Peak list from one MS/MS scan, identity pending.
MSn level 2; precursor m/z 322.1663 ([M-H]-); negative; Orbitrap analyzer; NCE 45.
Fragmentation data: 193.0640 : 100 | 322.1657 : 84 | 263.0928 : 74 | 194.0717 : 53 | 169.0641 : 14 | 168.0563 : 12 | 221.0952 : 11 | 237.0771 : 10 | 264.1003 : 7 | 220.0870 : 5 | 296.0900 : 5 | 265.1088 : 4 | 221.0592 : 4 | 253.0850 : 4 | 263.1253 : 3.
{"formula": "C18H21N5O", "smiles": "CC(CN(C)C)NC(=O)c1cccc2[nH]c(-c3ccncc3)nc12"}
